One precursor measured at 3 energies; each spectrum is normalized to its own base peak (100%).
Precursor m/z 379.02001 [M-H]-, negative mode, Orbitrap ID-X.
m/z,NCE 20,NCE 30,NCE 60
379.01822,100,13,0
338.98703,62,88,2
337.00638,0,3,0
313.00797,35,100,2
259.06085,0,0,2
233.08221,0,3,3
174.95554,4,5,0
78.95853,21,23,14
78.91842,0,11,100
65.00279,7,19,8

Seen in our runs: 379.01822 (C18H12BrN4O-) tops the low-energy scan, 78.91842 (Br-) tops the high-energy scan.
Formula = C18H13BrN4O
Smiles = CC#CC(=O)Nc1ccc2ncnc(Nc3cccc(Br)c3)c2c1
